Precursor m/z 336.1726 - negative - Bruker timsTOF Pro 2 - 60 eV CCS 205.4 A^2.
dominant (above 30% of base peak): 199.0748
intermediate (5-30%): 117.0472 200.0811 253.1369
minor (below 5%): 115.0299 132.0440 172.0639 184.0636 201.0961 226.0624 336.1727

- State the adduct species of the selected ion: [M-H]-
- What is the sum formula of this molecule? C20H23N3O2
- Top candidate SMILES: Cc1cc(=O)[nH]c(-c2ccc(NC(=O)CC3CC4CCC3C4)cc2)n1
